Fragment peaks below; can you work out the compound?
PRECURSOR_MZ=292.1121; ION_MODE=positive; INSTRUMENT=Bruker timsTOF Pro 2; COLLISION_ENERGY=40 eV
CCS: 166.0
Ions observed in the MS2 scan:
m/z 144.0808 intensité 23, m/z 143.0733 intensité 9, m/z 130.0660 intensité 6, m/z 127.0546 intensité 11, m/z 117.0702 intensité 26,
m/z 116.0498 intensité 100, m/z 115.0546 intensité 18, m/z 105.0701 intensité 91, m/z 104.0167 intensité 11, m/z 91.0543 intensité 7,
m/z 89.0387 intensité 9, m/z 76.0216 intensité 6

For [M+H]+ the neutral molecule weighs 292.1121 - 1.0073 = 291.1048.
We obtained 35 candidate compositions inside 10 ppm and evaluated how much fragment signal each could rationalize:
C22H13N +0.1 ppm, 93%
C12H11F2N7 +1.5 ppm, 93%
C14H17N3O2S +2.3 ppm, 98%
C9H12F3N7O -2.5 ppm, 93%
C14H17N3O2S accounts for m/z 104.0167 as C3H6NOS+, something the runner-up C22H13N cannot do.
C14H17N3O2S is favoured by the fragmentation data (+2.3 ppm; RDBE 8).
Breaking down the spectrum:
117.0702 C9H9+, loss of C5H9N3O2S
105.0701 C8H9+, loss of C6H9N3O2S
104.0167 C3H6NOS+, loss of C11H12N2O
91.0543 C7H7+, loss of C7H11N3O2S; benzyl/tropylium
89.0387 C7H5+, loss of C7H13N3O2S
76.0216 C2H6NS+, loss of C12H12N2O2
Compound: C(c1nnc(SCC(=O)NC)o1)C(C)c1ccccc1; Formula: C14H17N3O2S
WARNING: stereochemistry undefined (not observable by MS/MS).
